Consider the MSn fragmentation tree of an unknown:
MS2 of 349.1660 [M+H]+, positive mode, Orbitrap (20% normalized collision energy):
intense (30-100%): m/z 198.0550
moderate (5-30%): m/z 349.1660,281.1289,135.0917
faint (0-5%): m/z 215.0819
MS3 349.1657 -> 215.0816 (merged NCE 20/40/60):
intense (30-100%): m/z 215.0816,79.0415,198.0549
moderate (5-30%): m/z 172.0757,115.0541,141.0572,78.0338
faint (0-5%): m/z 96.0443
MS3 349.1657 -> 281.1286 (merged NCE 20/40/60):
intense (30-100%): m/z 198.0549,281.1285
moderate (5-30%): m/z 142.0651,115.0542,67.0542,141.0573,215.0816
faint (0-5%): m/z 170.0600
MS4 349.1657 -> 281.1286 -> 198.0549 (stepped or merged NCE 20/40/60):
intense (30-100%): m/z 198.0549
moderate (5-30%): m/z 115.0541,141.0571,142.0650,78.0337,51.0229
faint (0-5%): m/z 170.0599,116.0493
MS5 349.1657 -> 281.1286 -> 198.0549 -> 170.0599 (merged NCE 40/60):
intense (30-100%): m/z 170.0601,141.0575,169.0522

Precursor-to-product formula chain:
C20H21N4O2+ -(C8H10N2)-> C12H11N2O2+
C20H21N4O2+ -(C3H4N2)-> C17H17N2O2+ -(C5H9N)-> C12H8NO2+ -(CO)-> C11H8NO+
Question: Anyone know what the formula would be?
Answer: C20H20N4O2
Question: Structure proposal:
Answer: O=C(NC1CC(Cn2cccn2)C1)c1ccc(Oc2cccnc2)cc1
